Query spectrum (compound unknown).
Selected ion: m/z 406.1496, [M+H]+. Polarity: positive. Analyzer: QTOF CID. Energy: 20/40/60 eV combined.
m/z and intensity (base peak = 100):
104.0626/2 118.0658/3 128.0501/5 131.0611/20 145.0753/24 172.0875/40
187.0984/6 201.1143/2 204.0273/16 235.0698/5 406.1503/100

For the [M+H]+ case the neutral comes to 406.1496 - 1.0073 = 405.1423 Da.
135 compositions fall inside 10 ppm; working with C19H18F3N5O2 (+2.6 ppm; RDBE 12).
Observed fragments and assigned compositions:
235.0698 C9H10F3N2O2+, loss of C10H9N3
204.0273 C8H5F3NO2+, loss of C11H14N4
187.0984 C10H11N4+, loss of C9H8F3NO2
145.0753 C9H9N2+, loss of C10H10F3N3O2
Q: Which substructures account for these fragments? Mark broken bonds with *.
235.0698 *N(C)C(=O)c1cccnc1OCC(F)(F)F
204.0273 *C(=O)c1cccnc1OCC(F)(F)F
The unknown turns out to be N-methyl-N-{1-[4-(1H-1,2,4-triazol-1-yl)phenyl]ethyl}-2-(2,2,2-trifluoroethoxy)pyridine-3-carboxamide; its formula is C19H18F3N5O2 and its SMILES is CC(c1ccc(-n2cncn2)cc1)N(C)C(=O)c1cccnc1OCC(F)(F)F.
